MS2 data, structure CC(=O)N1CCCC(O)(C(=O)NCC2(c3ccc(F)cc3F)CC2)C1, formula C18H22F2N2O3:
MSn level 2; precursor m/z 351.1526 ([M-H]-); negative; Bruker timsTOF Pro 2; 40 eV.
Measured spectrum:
mz,intensity,formula
309.150,3,
309.141,3,C16H19F2N2O2-
182.081,4,C9H12NO3-
162.073,100,C10H9FN-
160.057,3,C10H7FN-
153.052,24,C9H7F2-
147.050,17,
140.072,42,
133.046,67,C9H6F-
113.040,4,C9H5-
113.021,4,C6H3F2-
98.062,17,C5H8NO-
80.052,3,
Collision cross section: 183.0
